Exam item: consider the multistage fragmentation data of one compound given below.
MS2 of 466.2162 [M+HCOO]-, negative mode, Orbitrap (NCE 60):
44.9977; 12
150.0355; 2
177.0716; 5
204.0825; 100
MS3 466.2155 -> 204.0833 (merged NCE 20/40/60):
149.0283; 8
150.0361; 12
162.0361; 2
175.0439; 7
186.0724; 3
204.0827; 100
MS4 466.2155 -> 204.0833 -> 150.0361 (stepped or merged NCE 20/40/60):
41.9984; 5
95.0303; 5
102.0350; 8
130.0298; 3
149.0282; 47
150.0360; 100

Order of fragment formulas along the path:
C23H30F2N3O5- -(C11H19FN2O4)-> C12H11FNO- -(C4H6)-> C8H5FNO-
{"formula": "C22H29F2N3O3", "smiles": "c1cc(C2(C(=O)NC3CC(=O)N(CCN4CCOCC4)C3)CCCC2)c(F)cc1F"}
